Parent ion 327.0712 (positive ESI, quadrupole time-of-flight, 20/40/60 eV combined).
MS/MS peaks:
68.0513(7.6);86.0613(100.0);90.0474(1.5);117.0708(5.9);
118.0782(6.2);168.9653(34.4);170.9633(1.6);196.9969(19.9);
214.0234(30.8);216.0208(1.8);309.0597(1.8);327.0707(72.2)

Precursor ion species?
[M+H]+
Deduce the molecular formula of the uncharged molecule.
C14H19BrN2O2
Structure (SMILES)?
CC(Cc1ccc(Br)cc1)NC(=O)C1CC(O)CN1
